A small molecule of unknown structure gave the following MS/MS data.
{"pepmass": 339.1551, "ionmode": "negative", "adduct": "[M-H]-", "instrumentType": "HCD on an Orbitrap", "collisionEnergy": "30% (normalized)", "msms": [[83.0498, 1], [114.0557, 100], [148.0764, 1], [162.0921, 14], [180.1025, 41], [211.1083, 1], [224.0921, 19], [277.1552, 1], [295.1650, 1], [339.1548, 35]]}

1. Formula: C16H24N2O6
2. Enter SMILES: O=C(O)C1CCCN1C(=O)CCCCC(=O)N1CCCC1C(=O)O
3. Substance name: Miridesap
